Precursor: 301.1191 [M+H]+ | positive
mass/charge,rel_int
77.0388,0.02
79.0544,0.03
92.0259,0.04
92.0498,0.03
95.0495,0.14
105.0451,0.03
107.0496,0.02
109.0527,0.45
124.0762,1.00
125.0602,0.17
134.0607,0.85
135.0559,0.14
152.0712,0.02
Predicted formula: C16H16N2O4
Anything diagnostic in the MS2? 77.0388 = phenyl
What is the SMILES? COc1ccc(C=NOC(=O)Nc2ccccc2OC)cc1
Instrument: Orbitrap ID-X
Energy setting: NCE 30%
